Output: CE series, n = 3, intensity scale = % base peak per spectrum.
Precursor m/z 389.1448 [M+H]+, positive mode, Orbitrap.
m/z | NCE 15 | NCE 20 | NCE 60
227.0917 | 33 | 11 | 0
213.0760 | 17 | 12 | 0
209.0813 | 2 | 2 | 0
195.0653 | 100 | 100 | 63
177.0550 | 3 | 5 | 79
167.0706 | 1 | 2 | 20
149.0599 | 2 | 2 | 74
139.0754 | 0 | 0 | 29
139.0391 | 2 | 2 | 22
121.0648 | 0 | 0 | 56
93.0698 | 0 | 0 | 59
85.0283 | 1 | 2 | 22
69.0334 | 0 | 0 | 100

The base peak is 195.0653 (C10H11O4+) when the collision energy is low and 69.0334 (C4H5O+) when it is high.
formula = C17H24O10
class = Prenol lipids / Terpene glycosides
np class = Terpenoids / Monoterpenoids
smiles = COC(=O)C1=COC(OC2OC(CO)C(O)C(O)C2O)C2C(C)CC(=O)C12
name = Verbenalin
reported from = Verbena officinalis, Verbena hastata, Penstemon secundiflorus and others
